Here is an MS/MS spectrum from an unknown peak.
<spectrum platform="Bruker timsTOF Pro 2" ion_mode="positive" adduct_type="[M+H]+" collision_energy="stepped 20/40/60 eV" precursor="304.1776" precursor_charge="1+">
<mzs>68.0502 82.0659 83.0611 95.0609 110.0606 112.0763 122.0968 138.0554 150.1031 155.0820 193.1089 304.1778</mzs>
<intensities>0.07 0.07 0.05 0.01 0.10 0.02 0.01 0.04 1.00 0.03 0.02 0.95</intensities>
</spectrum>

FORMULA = C15H21N5O2
SMILES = c1(C(=O)NC2CCCn3nc(CC)nc32)oc(CC)nc1C
NAME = 2-ethyl-N-{2-ethyl-5H,6H,7H,8H-[1,2,4]triazolo[1,5-a]pyridin-8-yl}-4-methyl-1,3-oxazole-5-carboxamide
